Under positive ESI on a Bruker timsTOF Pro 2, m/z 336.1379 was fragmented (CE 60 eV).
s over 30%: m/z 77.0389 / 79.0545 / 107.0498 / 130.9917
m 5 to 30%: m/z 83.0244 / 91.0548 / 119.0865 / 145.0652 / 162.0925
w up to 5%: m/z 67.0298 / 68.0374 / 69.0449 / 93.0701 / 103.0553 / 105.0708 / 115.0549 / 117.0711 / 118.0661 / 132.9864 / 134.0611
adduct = [M+H]+
formula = C16H21N3O3S
smiles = CC1CN(S(=O)(=O)c2cnn(C(C)C)c2)Cc2ccccc2O1
name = 2-methyl-4-{[1-(propan-2-yl)-1H-pyrazol-4-yl]sulfonyl}-2,3,4,5-tetrahydro-1,4-benzoxazepine
